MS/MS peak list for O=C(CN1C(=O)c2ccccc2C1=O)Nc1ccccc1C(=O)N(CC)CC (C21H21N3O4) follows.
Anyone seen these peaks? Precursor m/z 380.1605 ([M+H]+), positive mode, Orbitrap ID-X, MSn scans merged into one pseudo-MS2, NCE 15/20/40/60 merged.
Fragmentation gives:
50.0151 (70) 74.0960 (953)[C4H12N+] 77.0384 (96)[C6H5+] 104.0256 (448)[C7H4O+] 105.0334 (57)[C7H5O+] 133.0283 (128)[C8H5O2+] 160.0392 (480)[C9H6NO2+] 190.0651 (80) 245.0709 (91) 261.0657 (139)[C16H9N2O2+] 289.0608 (930)[C17H9N2O3+] 307.0712 (1000)[C17H11N2O4+]
